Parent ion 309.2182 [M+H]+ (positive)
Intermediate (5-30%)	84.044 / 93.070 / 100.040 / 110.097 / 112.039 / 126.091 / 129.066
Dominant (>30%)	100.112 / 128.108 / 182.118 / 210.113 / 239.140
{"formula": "C17H28N2O3", "fragments": "210.113 C11H16NO3+; 128.108 C7H14NO+; 100.112 C6H14N+", "name": "4-{3-hydroxy-8-azabicyclo[3.2.1]octane-8-carbonyl}-1-(pentan-3-yl)pyrrolidin-2-one", "smiles": "CCC(CC)N1CC(C(=O)N2C3CCC2CC(O)C3)CC1=O", "instrument": "Bruker timsTOF Pro 2", "collision_energy": "40 eV", "ccs": "177.3"}
